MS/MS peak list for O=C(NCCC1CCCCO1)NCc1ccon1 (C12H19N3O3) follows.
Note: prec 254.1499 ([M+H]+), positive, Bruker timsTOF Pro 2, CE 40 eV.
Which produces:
(67.055,84) (C5H7+)
(70.029,314) (C3H4NO+)
(71.049,122) (C4H7O+)
(82.027,107) (C4H4NO+)
(94.075,50)
(95.083,160)
(99.056,1000) (C4H7N2O+)
(111.082,117) (C7H11O+)
CCS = 155.9
